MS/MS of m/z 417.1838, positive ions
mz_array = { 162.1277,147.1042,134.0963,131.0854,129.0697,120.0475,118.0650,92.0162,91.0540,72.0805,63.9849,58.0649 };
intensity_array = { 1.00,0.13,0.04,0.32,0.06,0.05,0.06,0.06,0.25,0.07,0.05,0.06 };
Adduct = [M+H]+
Formula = C22H28N2O4S
Fragments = 162.1277 C11H16N+, 147.1042 C10H13N+, 131.0854 C10H11+, 91.0540 C7H7+, 72.0805 C4H10N+
Diagnostic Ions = 91.0540 = benzyl/tropylium
Smiles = CCN(CC)S(=O)(=O)c1ccc(CNC(=O)C2(O)CCc3ccccc3C2)cc1
Instrument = Orbitrap ID-X
Collision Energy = NCE 60
